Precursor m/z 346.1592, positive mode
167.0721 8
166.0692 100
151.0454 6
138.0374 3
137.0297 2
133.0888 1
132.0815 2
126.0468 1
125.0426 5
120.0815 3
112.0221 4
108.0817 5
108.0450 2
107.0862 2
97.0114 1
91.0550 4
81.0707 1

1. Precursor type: [M+H]+
2. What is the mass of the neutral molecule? 345.1511
3. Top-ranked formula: C18H23N3O2S
4. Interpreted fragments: 166.0692 C9H12NS+, 151.0454 C8H9NS+, 112.0221 C5H6NS+
5. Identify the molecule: N-ethyl-6-methoxy-N-[(6-methyl-4,5,6,7-tetrahydro-1,3-benzothiazol-2-yl)methyl]pyridine-2-carboxamide
6. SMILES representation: CCN(Cc1nc2c(s1)CC(C)CC2)C(=O)c1cccc(OC)n1
7. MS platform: Bruker timsTOF Pro 2
8. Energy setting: 40 eV
9. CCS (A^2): 182.9
